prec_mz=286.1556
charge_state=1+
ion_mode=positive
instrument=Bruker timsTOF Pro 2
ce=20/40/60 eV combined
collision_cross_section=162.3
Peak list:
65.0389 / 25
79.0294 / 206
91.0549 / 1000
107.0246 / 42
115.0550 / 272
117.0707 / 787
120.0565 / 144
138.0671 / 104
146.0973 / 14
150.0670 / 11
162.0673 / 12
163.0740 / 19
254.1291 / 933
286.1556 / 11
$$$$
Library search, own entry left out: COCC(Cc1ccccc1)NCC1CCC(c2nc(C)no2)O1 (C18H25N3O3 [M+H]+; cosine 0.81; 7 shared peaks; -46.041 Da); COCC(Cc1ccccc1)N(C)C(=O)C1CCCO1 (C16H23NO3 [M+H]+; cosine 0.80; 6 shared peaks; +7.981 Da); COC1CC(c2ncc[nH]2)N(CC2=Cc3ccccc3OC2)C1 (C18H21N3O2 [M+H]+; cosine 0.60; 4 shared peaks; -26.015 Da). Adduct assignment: [M+H]+. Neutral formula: C16H19N3O2. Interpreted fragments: 254.1291 C15H16N3O+; 138.0671 C6H8N3O+; 120.0565 C6H6N3+; 117.0707 C9H9+; 115.0550 C9H7+; 107.0246 C5H3N2O+; 91.0549 C7H7+; 79.0294 C4H3N2+. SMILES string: COCC(Cc1ccccc1)N(C)C(=O)c1cnccn1.
